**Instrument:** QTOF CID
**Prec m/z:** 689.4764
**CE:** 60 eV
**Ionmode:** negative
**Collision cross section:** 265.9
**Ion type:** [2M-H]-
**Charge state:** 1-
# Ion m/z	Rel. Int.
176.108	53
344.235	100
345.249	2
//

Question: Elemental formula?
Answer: C20H31N3O2
Question: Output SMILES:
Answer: CC1CCCCN1CCNC(=O)N(Cc1cccc(O)c1)CC1CC1
